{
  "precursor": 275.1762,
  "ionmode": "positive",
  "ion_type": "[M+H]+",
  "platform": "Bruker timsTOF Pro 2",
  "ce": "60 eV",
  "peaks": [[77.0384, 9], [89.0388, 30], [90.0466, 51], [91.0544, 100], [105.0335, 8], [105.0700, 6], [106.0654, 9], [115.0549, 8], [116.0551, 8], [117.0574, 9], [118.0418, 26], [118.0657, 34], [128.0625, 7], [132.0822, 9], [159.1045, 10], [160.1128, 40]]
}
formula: C16H22N2O2
smiles: N(Cc1ccc(C(=O)N2CCCC2)cc1)C(=O)C(C)C
